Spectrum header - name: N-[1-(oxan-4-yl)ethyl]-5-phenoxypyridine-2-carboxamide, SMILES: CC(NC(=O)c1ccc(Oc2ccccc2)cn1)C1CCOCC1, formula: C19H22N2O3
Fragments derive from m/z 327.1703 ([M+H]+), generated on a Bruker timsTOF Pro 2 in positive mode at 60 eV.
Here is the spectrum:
188.0715 : 3
170.0606 : 44
152.0497 : 8
142.0654 : 11
140.0499 : 12
115.0547 : 100
77.0394 : 7
CCS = 184.7
